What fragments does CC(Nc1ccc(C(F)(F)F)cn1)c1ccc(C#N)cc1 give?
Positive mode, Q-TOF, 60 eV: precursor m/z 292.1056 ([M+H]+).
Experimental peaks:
75.0047   5, 77.0393   43 = C6H5+, 96.0252   2, 103.0547   100 = C8H7+, 104.0522   18, 116.0315   4, 123.0359   4 = C6H4FN2+, 126.0156   37 = C6H2F2N+, 128.0501   6 = C9H6N+, 130.0657   31 = C9H8N+, 143.0422   12 = C6H5F2N2+, 146.0216   83 = C6H3F3N+, 163.0482   25 = C6H6F3N2+, 164.0326   2
Ion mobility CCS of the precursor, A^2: 167.3
